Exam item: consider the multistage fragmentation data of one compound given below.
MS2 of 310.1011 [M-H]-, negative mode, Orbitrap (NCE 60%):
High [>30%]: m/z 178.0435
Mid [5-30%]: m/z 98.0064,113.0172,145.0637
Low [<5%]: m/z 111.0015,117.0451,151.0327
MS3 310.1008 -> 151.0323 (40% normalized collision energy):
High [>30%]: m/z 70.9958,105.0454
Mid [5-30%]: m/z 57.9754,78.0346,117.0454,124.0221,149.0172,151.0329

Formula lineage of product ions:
C17H16N3OS- -(C10H9NO)-> C7H7N2S-
Which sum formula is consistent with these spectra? C17H17N3OS. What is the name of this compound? N-[2-METHYL-5-(1H-PYRAZOL-5-YL)THIOPHEN-3-YL]-3-PHENYLPROPANAMIDE. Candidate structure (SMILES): Cc1sc(-c2ccn[nH]2)cc1NC(=O)CCc1ccccc1.
